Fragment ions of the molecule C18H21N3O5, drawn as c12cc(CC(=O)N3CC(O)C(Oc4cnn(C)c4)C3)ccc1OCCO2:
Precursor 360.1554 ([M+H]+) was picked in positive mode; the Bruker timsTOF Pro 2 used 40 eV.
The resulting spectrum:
mz,intensity,formula
68.050,66,C4H6N+
70.066,98,C4H8N+
86.061,94,C4H8NO+
99.056,112,C4H7N2O+
123.045,27,C7H7O2+
149.060,999,C9H9O2+
178.086,21,C10H12NO2+
184.109,359,C8H14N3O2+
246.113,422,C14H16NO3+
CCS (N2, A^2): 192.0
